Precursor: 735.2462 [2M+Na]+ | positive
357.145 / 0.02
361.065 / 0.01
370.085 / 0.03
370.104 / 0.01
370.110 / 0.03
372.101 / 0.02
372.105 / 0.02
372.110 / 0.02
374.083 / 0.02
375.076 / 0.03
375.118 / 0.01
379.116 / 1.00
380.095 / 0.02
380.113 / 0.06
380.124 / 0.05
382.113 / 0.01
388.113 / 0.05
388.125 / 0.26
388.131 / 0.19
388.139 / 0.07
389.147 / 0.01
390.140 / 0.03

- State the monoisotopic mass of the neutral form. 356.1273
- What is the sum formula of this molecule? C21H16N4O2
- IHD? 16
- MS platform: Bruker timsTOF Pro 2
- CE: 20 eV
- CCS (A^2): 255.6
